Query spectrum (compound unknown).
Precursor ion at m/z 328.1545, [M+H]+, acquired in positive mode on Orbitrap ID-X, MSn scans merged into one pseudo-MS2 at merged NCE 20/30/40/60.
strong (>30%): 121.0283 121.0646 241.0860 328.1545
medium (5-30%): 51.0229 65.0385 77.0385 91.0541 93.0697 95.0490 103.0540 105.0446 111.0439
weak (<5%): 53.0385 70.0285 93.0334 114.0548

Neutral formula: C19H21NO4. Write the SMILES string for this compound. O=C(c1ccc(OCCOc2ccccc2)cc1)N1CCOCC1. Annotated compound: 4-[4-(2-phenoxyethoxy)benzoyl]morpholine.
